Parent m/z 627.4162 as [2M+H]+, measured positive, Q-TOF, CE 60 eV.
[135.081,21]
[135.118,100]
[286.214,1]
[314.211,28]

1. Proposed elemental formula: C20H27NO2
2. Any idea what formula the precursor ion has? C40H55N2O4+
3. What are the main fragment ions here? 314.211 C20H28NO2+, 135.118 C10H15+, 135.081 C9H11O+
4. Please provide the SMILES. COc1ccc(CCNC(=O)C23CC4CC(CC(C4)C2)C3)cc1
